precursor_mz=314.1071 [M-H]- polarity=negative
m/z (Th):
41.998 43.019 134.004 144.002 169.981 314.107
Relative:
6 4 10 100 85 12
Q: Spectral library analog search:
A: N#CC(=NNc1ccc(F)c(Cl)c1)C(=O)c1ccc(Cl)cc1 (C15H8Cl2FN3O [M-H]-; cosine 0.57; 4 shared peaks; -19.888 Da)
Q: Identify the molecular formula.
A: C14H19ClFN3O2
Q: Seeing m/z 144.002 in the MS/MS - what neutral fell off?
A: C8H14N2O2
Q: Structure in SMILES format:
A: CC(O)CN1CCN(C(=O)Nc2cc(F)cc(Cl)c2)CC1
Q: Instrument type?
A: Orbitrap ID-X
Q: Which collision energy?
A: NCE 45%
